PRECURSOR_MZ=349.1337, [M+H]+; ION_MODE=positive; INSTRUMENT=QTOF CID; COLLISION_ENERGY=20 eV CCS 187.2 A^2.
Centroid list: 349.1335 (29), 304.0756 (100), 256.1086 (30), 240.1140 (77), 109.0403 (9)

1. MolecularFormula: C16H20N4O3S
2. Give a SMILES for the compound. c1c(S(=O)(=O)N(C)C)ccc2c1CCCN2C(=O)c1ccnn1C
